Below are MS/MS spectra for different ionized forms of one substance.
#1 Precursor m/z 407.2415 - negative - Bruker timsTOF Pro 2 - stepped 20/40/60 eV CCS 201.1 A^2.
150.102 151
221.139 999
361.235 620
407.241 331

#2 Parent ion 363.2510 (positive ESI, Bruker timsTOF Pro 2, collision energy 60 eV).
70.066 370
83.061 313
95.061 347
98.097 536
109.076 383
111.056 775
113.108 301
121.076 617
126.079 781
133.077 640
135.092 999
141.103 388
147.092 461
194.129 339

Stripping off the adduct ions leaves 362.2433 from 407.2415 as [M+HCOO]-; 362.2437 from 363.2510 as [M+H]+.
1. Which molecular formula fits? C18H30N6O2
2. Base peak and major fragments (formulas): from the [M+H]+ precursor, 135.092 C8H11N2+, 133.077 C8H9N2+, 121.076 C7H9N2+, 111.056 C5H7N2O+, 98.097 C6H12N+
3. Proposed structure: CC(=O)NCC1CN(C(=O)NCC2(N(C)C)CC2)CC1c1cncn1C
